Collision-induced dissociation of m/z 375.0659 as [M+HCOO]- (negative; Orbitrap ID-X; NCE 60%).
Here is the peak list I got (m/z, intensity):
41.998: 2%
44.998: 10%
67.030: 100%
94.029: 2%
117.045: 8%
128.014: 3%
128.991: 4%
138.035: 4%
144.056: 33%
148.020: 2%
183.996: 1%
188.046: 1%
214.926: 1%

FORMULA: C16H12ClFN4O
SMILES: O=C(NCc1ccc(F)c(Cl)c1)c1ccc(-n2cccn2)nc1
